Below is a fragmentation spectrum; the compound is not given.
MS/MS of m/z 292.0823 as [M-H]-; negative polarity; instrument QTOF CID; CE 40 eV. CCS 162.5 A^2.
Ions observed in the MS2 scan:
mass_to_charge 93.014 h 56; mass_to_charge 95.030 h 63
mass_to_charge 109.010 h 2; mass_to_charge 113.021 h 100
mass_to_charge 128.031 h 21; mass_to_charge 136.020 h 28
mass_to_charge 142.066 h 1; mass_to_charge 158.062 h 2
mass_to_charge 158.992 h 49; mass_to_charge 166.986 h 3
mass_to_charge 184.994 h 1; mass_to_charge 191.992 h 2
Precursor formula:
C12H16F2NO3S-
Proposed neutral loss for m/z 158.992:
C6H12FNO
Top-ranked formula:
C12H17F2NO3S
Which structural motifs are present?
methoxy; sulfonamide; benzene ring; aryl fluoride
Compound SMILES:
COC(CNS(=O)(=O)c1cccc(F)c1F)C(C)C
So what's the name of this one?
2,3-difluoro-N-(2-methoxy-3-methylbutyl)benzene-1-sulfonamide
